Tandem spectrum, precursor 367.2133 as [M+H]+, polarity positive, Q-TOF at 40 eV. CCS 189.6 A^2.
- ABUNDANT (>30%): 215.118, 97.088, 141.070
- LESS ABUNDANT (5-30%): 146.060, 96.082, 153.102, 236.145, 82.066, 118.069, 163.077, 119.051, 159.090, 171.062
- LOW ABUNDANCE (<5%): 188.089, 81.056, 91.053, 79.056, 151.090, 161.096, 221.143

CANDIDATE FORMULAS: C21H26N4O2 (+1.2 ppm), C16H27ClN8 (+3.6 ppm), C15H31ClN4O4 (+7.2 ppm); 42 CHNOPSFCl formulas within 10 ppm
FORMULA: C21H26N4O2
SMILES: CN(C)Cc1cc(OC2CCN(CCOc3ccccc3C#N)C2)ccn1
